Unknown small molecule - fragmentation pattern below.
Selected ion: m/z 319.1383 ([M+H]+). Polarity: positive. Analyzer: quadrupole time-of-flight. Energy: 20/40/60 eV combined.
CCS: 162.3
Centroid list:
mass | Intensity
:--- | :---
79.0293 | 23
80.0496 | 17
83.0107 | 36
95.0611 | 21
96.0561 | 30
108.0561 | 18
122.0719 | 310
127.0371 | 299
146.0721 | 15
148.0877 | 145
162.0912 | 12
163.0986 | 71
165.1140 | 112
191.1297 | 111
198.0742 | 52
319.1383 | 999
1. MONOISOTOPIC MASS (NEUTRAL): 318.1304
2. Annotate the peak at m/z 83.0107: C2H2F3+
3. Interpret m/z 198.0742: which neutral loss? C6H7N3
4. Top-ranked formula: C13H17F3N4O2
5. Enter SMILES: CC(OCC(F)(F)F)C(=O)N1CCN(c2ncccn2)CC1
